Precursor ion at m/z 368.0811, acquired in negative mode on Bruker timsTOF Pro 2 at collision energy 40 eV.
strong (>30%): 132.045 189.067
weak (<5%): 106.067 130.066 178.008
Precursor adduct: [M-H]-. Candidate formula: C19H16ClN3O3. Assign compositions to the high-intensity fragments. 189.067 C10H9N2O2-; 132.045 C8H6NO-. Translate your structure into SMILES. CNC(=O)c1cccc(NC(=O)c2cc(-c3cccc(Cl)c3)no2)c1C.
